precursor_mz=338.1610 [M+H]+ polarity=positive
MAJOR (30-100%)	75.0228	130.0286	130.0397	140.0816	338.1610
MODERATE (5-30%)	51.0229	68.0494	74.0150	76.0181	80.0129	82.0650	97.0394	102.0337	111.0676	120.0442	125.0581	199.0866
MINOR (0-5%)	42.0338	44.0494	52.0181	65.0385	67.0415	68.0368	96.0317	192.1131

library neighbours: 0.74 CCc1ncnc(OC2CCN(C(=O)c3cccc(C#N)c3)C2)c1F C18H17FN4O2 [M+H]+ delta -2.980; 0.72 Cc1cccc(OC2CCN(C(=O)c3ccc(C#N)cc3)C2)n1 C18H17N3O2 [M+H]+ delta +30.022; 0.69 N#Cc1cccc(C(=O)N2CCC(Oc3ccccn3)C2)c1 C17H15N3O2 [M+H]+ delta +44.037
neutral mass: 337.1539
formula: C18H19N5O2
groups: amide, nitrile, benzene ring, pyrrolidine
smiles: CN(C)c1ccc(OC2CCN(C(=O)c3cccc(C#N)c3)C2)nn1
instrument: Orbitrap ID-X, MSn scans merged into one pseudo-MS2
collision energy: merged NCE 20/30/40/60
